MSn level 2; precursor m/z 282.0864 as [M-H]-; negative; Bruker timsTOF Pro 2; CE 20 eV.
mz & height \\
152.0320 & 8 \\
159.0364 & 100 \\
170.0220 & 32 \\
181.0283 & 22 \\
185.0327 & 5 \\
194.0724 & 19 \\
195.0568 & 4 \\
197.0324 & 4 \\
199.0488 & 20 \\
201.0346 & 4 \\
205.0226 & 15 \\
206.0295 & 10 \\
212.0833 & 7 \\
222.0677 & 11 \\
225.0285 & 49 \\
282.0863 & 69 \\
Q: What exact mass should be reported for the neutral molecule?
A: 283.0932
Q: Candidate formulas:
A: C15H16ClF2N (-0.9 ppm), C13H12F3N3O (+1.5 ppm), C11H17F3NO2P (-4.3 ppm), C9H19FN3O2PS (+6.1 ppm); 29 CHNOPSFCl formulas within 10 ppm
Q: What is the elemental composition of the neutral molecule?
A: C13H12F3N3O
Q: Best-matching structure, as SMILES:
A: C=CCNC(=O)CNc1ccc(C(F)(F)F)c(C#N)c1
Q: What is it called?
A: 2-{[3-cyano-4-(trifluoromethyl)phenyl]amino}-N-(prop-2-en-1-yl)acetamide
